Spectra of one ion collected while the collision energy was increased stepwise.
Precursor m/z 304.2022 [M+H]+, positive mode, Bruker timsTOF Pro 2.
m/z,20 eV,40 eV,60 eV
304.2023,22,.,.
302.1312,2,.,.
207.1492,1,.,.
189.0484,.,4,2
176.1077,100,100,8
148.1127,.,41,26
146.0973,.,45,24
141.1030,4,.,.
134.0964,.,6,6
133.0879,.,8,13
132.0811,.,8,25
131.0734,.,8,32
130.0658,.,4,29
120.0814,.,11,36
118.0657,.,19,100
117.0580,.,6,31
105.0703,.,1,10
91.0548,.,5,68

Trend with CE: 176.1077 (C11H14NO+) dominant early, 118.0657 (C8H8N+) dominant late.
{"fragments": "176.1077 C11H14NO+, 148.1127 C10H14N+, 146.0973 C10H12N+, 133.0879 C9H11N+, 132.0811 C9H10N+, 131.0734 C9H9N+, 130.0658 C9H8N+, 120.0814 C8H10N+", "formula": "C17H25N3O2", "smiles": "CN(Cc1ccccc1N1CCOCC1)C(=O)NCC1CC1"}
